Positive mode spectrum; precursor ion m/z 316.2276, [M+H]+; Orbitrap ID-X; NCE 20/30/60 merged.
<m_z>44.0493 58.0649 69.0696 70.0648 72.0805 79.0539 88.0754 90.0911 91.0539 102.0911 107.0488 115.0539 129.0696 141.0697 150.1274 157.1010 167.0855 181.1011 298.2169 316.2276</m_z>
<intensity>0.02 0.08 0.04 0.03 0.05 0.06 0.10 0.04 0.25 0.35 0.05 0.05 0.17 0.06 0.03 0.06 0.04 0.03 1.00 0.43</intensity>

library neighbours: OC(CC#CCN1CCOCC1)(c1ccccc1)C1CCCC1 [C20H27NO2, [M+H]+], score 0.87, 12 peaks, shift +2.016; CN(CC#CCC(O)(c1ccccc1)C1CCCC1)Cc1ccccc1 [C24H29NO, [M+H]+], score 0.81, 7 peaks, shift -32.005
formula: C20H29NO2
smiles: CCN(CC#CCC(O)(c1ccccc1)C1CCCC1)CCO
